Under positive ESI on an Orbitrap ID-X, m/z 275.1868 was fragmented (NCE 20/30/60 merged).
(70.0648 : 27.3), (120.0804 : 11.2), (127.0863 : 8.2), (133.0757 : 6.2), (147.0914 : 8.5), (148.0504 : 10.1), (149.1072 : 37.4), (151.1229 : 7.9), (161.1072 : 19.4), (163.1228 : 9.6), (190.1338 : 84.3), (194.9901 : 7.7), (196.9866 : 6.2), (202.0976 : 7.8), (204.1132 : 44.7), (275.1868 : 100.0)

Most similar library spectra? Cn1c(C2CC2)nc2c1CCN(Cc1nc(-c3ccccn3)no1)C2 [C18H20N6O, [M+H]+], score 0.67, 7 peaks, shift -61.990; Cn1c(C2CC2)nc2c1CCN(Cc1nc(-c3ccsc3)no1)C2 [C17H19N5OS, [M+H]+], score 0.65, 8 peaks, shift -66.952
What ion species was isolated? [M+H]+
Composition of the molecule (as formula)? C15H22N4O
Assign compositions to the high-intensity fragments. 204.1132 C11H14N3O+; 190.1338 C11H16N3+; 161.1072 C10H13N2+; 149.1072 C9H13N2+; 70.0648 C4H8N+
What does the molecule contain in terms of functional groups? amide, tertiary amine, pyridine
SMILES: C=CCNC(=O)CN1CCc2ccnc(N(C)C)c2C1
